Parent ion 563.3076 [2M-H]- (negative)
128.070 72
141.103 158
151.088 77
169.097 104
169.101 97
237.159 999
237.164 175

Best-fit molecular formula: C14H22N2O4
Fragment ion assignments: 237.159 C13H21N2O2-, 169.097 C8H13N2O2-, 141.103 C7H13N2O-
Write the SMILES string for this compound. O=C(O)CC1CCCN1C(=O)CN1CCCCCC1=O
MS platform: Bruker timsTOF Pro 2
Energy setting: 60 eV
Collision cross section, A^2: 232.7
